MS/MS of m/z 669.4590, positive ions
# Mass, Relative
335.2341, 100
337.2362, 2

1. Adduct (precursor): [2M+H]+
2. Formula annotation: C19H30N2O3
3. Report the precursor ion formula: C38H61N4O6+
4. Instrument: Bruker timsTOF Pro 2
5. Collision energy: 20 eV
6. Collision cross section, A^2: 266.4
